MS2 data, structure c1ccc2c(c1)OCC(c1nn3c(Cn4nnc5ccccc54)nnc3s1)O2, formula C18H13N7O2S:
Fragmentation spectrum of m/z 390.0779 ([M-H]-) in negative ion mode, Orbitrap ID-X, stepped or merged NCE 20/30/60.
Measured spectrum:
390.0785: 6 <C18H12N7O2S->
280.0407: 7 <C12H6N7S->
271.0293: 7 <C12H7N4O2S->
231.0454: 3
230.0374: 4
118.0405: 100 <C6H4N3->
109.0289: 30 <C6H5O2->
90.0342: 2
57.9751: 5
